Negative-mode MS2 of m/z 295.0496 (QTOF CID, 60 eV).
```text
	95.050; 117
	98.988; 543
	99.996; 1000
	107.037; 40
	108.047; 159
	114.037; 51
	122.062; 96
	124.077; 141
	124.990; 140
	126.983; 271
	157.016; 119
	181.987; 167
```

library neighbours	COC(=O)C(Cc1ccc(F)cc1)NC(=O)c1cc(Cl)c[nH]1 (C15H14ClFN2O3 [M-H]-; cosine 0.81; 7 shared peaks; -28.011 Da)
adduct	[M-H]-
candidate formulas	C13H13ClN2O4 (+1.7 ppm), C11H10ClFN6O (-6.7 ppm), C12H16ClF2O2P (+8.2 ppm); 60 CHNOPSFCl formulas within 10 ppm
formula	C13H13ClN2O4
precursor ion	C13H12ClN2O4-
smiles	Cc1oc(CN(C)C(=O)c2cc(Cl)c[nH]2)cc1C(=O)O
